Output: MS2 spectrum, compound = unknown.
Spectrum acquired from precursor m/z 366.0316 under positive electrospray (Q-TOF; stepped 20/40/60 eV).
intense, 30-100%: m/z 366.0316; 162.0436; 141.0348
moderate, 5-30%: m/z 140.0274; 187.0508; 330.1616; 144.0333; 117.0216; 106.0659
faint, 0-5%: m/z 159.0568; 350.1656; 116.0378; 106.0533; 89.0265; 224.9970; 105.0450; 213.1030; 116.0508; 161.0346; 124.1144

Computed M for [M+H]+: 366.0316 - 1.0073 = 365.0243
Elemental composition C15H12ClN3O4S (+1.7 ppm, RDBE 11), picked from 142 formulas within 10 ppm.
Subformula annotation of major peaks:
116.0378 C7H4N2+, loss of C8H9ClNO4S
106.0659 C7H8N+, loss of C8H5ClN2O4S
Structural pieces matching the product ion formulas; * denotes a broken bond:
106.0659 *Nc1ccc(C)c(*)c1
The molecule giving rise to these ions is Cc1ccc(NS(=O)(=O)c2ccc3[nH]c(=O)c(=O)[nH]c3c2)cc1Cl (C15H12ClN3O4S).
